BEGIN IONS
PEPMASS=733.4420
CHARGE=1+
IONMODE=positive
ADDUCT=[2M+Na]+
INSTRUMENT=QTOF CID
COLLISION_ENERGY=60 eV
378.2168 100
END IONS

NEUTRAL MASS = 355.2260
FORMULA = C21H29N3O2
